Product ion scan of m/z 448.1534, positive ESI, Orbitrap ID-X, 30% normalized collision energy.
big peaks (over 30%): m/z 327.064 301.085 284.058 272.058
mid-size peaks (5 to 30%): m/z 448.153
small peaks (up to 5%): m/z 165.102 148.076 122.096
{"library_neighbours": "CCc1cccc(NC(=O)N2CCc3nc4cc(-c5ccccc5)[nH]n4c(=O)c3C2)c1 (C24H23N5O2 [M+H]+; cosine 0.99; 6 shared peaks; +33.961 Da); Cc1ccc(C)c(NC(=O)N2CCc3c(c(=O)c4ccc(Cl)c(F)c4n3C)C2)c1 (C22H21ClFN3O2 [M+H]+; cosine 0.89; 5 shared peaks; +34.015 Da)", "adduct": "[M+H]+", "formula": "C24H22ClN5O2", "precursor_ion": "C24H23ClN5O2+", "smiles": "CCc1ccc(NC(=O)N2CCc3nc4cc(-c5ccccc5Cl)[nH]n4c(=O)c3C2)cc1"}
